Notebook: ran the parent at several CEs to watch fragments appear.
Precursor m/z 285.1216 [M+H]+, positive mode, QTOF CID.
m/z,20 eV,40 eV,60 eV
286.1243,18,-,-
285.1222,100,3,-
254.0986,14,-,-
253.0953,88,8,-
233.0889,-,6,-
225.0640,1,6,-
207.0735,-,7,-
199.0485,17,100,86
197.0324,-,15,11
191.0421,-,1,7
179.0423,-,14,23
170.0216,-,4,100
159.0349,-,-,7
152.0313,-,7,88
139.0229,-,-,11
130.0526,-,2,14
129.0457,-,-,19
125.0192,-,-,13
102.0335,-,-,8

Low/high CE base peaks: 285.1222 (C14H16F3N2O+) / 170.0216 (C8H3F3N+).
Question: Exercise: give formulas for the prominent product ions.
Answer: 253.0953 C13H12F3N2+, 199.0485 C9H6F3N2+, 197.0324 C9H4F3N2+, 170.0216 C8H3F3N+, 139.0229 C7H3F2N+, 130.0526 C8H6N2+, 125.0192 C7H3F2+
Question: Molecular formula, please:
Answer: C14H15F3N2O
Question: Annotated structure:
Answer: COC1CCN(c2ccc(C#N)c(C(F)(F)F)c2)CC1
